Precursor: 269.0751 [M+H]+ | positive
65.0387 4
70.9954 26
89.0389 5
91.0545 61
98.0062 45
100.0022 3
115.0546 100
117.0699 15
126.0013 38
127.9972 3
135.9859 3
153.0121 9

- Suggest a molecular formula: C15H12N2OS
- Which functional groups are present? benzene ring, thiophene, pyrimidine
- Putative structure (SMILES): c1nc(Oc2ccc3c(c2)CCC3)c2sccc2n1
- Structure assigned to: 4-(2,3-dihydro-1H-inden-5-yloxy)thieno[3,2-d]pyrimidine
- MS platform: Bruker timsTOF Pro 2
- Collision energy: 60 eV
- Collision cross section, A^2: 164.3
